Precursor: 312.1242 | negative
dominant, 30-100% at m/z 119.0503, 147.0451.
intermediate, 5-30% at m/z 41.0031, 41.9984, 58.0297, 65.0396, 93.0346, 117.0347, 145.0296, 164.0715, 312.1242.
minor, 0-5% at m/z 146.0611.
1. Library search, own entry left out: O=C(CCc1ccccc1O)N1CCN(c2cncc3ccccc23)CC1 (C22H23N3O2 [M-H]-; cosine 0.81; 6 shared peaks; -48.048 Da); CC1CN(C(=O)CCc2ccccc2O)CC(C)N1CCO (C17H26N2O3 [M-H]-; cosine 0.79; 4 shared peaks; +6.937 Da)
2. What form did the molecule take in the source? [M-H]-
3. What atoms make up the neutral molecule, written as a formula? C18H19NO4
4. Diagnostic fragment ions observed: 41.9984 = cyanate
5. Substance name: N-[2-(1,3-benzodioxol-5-yl)ethyl]-2-(2-hydroxyethyl)benzamide
6. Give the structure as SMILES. O=C(NCCc1ccc2c(c1)OCO2)c1ccccc1CCO
7. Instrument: Orbitrap ID-X, MSn scans merged into one pseudo-MS2
8. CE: merged NCE 20/40/45/60
